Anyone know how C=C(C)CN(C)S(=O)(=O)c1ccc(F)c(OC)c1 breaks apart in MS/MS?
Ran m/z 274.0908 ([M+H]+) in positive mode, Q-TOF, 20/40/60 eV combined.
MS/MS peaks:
| m/z | rel. int. | ion |
|---|---|---|
| 75.023 | 8 | C6H3+ |
| 77.039 | 20 |  |
| 84.081 | 7 | C5H10N+ |
| 95.030 | 24 | C6H4F+ |
| 97.045 | 6 | C6H6F+ |
| 109.045 | 15 | C7H6F+ |
| 110.017 | 22 | C6H3FO+ |
| 125.040 | 43 | C7H6FO+ |
| 139.057 | 28 |  |
| 149.077 | 11 |  |
| 151.056 | 11 |  |
| 164.063 | 6 |  |
| 165.072 | 22 |  |
| 179.087 | 100 |  |
| 180.095 | 26 |  |
| 181.103 | 31 |  |
| 189.003 | 59 | C7H6FO3S+ |
| 218.029 | 8 | C8H9FNO3S+ |
| 243.050 | 9 | C11H12FO3S+ |
| 274.091 | 17 | C12H17FNO3S+ |
